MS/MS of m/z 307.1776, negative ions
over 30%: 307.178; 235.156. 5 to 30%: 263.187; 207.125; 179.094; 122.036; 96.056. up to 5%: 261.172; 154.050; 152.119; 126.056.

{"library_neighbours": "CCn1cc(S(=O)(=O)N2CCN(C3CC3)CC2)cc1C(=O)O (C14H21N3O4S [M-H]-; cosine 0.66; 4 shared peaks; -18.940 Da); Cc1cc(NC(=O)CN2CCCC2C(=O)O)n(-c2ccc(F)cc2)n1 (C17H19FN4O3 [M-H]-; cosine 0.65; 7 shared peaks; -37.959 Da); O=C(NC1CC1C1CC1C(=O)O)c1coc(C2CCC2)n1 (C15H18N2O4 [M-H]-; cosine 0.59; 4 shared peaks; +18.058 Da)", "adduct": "[M-H]-", "neutral_mass": "308.1848", "candidate_formulas": "C15H24N4O3 (+0.1 ppm), C10H25ClN8O (+2.9 ppm), C13H29N2O4P (-5.2 ppm), C14H29ClN2O3 (-5.8 ppm), C13H21FN8 (-7.9 ppm); 15 CHNOPSFCl formulas within 10 ppm", "formula": "C15H24N4O3", "smiles": "Cc1cc(NC(=O)CN2CCCC2C(=O)O)n(C(C)(C)C)n1", "name": "(2R)-1-{[(1-tert-butyl-3-methyl-1H-pyrazol-5-yl)carbamoyl]methyl}pyrrolidine-2-carboxylic acid", "instrument": "Bruker timsTOF Pro 2", "collision_energy": "20/40/60 eV combined", "ccs": "178.2"}
